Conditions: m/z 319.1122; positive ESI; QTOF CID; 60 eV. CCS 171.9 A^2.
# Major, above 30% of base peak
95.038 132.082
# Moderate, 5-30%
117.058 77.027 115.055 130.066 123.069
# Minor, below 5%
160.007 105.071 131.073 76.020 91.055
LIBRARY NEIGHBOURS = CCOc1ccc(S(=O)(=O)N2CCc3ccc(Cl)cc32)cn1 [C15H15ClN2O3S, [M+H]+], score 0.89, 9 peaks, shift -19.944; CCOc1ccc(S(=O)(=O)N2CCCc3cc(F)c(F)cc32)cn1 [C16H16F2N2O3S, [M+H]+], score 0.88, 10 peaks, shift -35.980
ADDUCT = [M+H]+
NEUTRAL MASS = 318.1038
FORMULA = C16H18N2O3S
FRAGMENTS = 132.082 C9H10N+, 117.058 C8H7N+, 95.038 C5H5NO+
RDBE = 9
SMILES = CCOc1ccc(S(=O)(=O)N2CCCc3ccccc32)cn1
